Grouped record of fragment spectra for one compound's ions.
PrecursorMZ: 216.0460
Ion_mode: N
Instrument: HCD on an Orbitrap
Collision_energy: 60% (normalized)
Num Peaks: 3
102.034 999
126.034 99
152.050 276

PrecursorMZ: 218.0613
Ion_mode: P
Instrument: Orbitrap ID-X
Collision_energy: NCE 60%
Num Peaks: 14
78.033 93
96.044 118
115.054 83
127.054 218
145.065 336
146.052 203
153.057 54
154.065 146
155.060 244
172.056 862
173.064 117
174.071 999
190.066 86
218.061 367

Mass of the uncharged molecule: 217.0533 from 216.0460 as [M-H]-; 217.0540 from 218.0613 as [M+H]+.
1. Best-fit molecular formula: C12H8FNO2
2. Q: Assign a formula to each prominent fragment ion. from the [M+H]+ precursor, 174.071 C11H9FN+, 173.064 C11H8FN+, 172.056 C11H7FN+, 154.065 C11H8N+, 78.033 C5H4N+
3. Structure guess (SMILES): O=C(O)c1ccc(-c2ccncc2)c(F)c1
